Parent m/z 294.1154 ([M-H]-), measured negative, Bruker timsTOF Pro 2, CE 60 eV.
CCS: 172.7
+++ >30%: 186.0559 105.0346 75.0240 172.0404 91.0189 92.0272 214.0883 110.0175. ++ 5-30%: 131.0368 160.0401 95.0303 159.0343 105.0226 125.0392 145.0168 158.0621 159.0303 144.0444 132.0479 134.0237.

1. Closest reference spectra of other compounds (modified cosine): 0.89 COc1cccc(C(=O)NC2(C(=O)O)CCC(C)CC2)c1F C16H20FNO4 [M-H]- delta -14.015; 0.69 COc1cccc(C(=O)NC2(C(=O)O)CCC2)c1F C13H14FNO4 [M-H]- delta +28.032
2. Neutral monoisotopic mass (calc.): 295.1220
3. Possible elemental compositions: C16H14FN5 (-2.2 ppm), C15H18FNO4 (+2.3 ppm), C15H21NO3S (-5.2 ppm), C10H18F5NO3 (+6.7 ppm), C10H21N3O5S (+8.4 ppm); 27 CHNOPSFCl formulas within 10 ppm
4. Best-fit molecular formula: C15H18FNO4
5. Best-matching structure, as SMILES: COc1cccc(C(=O)NC2(C(=O)O)CCCCC2)c1F
6. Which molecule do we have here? 1-(2-fluoro-3-methoxybenzamido)cyclohexane-1-carboxylic acid
